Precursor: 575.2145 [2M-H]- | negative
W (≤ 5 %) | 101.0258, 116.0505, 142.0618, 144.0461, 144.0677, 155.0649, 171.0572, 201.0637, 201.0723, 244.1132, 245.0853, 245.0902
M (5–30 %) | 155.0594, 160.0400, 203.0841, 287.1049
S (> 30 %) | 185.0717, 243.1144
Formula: C15H16N2O4
Smiles: O=C(O)CC1COCCN1C(=O)c1cccc2[nH]ccc12
Instrument: Bruker timsTOF Pro 2
Collision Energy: 60 eV
Ccs: 226.2
